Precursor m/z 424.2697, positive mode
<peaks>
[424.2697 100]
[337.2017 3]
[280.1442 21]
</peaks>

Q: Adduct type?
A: [M+H]+
Q: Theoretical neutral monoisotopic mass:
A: 423.2634
Q: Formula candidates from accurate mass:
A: C23H37NO6 (+0.8 ppm), C16H34F5N5O2 (-2.0 ppm), C24H33N5O2 (-2.4 ppm), C17H38FN7S2 (+2.4 ppm); 21 CHNOPSFCl formulas within 5 ppm
Q: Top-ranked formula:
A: C24H33N5O2
Q: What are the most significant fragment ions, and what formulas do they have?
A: 337.2017 C20H25N4O+; 280.1442 C17H18N3O+
Q: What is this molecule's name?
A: 1-[6-(4-METHYLPHENYL)PYRIDAZIN-3-YL]-N-[3-(MORPHOLIN-4-YL)PROPYL]PIPERIDINE-3-CARBOXAMIDE
Q: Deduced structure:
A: C1(C(=O)NCCCN2CCOCC2)CCCN(c2ccc(-c3ccc(C)cc3)nn2)C1
Q: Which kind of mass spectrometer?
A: Orbitrap ID-X
Q: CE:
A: NCE 20
